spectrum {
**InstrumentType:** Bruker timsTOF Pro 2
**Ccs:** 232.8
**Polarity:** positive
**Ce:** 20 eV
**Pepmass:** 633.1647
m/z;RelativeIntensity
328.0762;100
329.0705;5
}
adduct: [2M+Na]+
formula: C16H13F2NO3
precursor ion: C32H26F4N2NaO6+
